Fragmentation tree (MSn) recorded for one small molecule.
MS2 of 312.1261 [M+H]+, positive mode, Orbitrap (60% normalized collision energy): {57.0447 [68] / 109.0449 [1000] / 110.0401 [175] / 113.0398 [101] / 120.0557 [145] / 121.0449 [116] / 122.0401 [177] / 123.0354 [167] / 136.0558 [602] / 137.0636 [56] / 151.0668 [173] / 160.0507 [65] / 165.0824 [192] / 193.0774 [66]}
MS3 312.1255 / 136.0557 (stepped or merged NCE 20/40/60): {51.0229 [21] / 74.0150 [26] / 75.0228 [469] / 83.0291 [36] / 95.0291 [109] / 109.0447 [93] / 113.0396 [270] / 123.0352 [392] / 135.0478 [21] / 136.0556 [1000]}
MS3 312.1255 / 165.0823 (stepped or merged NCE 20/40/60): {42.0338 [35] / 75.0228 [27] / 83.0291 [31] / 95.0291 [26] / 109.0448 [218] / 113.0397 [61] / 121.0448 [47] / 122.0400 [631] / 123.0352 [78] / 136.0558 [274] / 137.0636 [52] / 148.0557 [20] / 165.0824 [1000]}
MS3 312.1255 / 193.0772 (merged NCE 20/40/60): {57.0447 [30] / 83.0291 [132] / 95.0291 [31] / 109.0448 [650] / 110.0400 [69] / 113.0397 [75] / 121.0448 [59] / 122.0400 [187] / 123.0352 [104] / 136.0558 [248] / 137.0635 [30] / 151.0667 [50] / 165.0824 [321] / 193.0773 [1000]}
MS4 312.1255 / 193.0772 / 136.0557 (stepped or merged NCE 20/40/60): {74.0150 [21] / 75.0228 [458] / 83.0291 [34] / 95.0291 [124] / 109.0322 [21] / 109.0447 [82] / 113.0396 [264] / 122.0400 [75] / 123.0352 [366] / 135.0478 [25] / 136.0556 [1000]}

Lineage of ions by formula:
C16H15FN5O+, minus C8H8N4O gives C8H7FN+
C16H15FN5O+, minus C7H5N3O gives C9H10FN2+
C16H15FN5O+, minus C6H5N3 gives C10H10FN2O+, minus C2H3NO gives C8H7FN+
Deduce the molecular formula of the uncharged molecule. C16H14FN5O. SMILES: CC(=NNC(=O)Cn1nc2ccccc2n1)c1ccc(F)cc1.
